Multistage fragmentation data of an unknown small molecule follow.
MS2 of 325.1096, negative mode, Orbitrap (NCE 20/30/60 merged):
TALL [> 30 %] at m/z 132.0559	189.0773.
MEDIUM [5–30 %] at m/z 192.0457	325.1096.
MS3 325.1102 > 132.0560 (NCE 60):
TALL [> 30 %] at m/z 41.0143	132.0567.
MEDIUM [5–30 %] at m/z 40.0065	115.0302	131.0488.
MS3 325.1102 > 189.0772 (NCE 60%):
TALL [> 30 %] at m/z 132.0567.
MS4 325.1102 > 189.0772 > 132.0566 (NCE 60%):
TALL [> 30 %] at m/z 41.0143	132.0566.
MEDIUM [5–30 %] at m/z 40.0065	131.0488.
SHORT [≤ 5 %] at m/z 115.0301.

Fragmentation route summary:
C17H14FN4O2- -(C10H8FNO2)-> C7H6N3-
C17H14FN4O2- -(C8H5FO)-> C9H9N4O- -(C2H3NO)-> C7H6N3-
ADDUCT	[M-H]-
FORMULA	C17H15FN4O2
NAME	N-{[(1H-1,3-BENZODIAZOL-2-YL)CARBAMOYL]METHYL}-2-(2-FLUOROPHENYL)ACETAMIDE
SMILES	O=C(Cc1ccccc1F)NCC(=O)Nc1nc2ccccc2[nH]1
